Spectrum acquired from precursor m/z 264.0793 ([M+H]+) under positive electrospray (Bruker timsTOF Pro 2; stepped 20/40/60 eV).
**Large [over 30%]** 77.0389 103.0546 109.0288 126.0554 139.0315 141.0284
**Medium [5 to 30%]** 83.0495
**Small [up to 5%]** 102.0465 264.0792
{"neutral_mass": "263.0713", "precursor_ion": "C14H15ClNO2+", "formula": "C14H14ClNO2", "groups": "amide, benzene ring, furan, aryl chloride", "smiles": "Cc1occc1C(=O)NC(C)c1cccc(Cl)c1", "name": "N-[1-(3-chlorophenyl)ethyl]-2-methylfuran-3-carboxamide"}
